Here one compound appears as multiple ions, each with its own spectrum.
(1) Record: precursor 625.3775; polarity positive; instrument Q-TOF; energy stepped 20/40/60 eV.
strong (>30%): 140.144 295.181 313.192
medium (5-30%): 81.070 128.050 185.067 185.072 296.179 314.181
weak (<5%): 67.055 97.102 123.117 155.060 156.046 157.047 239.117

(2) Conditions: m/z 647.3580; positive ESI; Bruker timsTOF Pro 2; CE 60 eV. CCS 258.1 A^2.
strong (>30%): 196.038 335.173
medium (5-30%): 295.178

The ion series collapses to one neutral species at 312.1851 from 625.3775 as [2M+H]+, 312.1844 from 647.3580 as [2M+Na]+.
{"formula": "C19H24N2O2", "fragments": "from the [2M+Na]+ precursor, 335.173 C19H24N2NaO2+, 295.178 C17H24N2NaO+", "smiles": "CC(C)CC1(CO)CCCN1C(=O)c1nccc2ccccc12"}
